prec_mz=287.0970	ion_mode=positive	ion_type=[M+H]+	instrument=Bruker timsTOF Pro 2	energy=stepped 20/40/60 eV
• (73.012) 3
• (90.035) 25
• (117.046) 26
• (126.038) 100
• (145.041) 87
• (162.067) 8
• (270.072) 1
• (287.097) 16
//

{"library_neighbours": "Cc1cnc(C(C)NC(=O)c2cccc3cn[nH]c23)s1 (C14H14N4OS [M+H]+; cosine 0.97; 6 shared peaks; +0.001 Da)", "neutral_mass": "286.0888", "formula": "C14H14N4OS", "precursor_ion": "C14H15N4OS+", "fragments": "162.067 C8H8N3O+; 145.041 C8H5N2O+; 126.038 C6H8NS+; 117.046 C7H5N2+", "smiles": "Cc1csc(C(C)NC(=O)c2cccc3cn[nH]c23)n1"}
